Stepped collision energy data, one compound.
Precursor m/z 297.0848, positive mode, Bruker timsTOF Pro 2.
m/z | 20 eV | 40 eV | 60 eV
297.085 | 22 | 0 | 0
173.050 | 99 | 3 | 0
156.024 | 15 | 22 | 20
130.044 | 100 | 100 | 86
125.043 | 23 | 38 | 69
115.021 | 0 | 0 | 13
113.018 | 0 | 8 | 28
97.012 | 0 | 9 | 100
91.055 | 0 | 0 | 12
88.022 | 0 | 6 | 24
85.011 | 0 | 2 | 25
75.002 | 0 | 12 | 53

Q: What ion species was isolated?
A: [M+H]+
Q: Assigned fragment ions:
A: 173.050 C5H9N4OS+; 156.024 C5H6N3OS+; 130.044 C4H8N3S+; 125.043 C7H9S+; 113.018 C4H5N2S+; 85.011 C4H5S+
Q: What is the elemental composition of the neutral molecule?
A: C12H16N4OS2
Q: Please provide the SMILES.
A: CCc1nnc(NC(=O)NC(C)(C)c2cccs2)s1
Q: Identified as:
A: 3-(5-ethyl-1,3,4-thiadiazol-2-yl)-1-[2-(thiophen-2-yl)propan-2-yl]urea
